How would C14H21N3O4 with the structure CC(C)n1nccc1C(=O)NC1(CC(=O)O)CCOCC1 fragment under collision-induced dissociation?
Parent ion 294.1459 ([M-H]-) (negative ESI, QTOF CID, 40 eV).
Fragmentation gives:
BIG PEAKS, 30-100%: 67.029 [C3H3N2-] 152.083 [C7H10N3O-]
MID-SIZE PEAKS, 5-30%: 110.035 [C4H4N3O-] 111.043 [C6H7O2-] 204.112 [C11H14N3O-]
SMALL PEAKS, 0-5%: 294.144 [C14H20N3O4-]
Ion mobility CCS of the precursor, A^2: 173.8
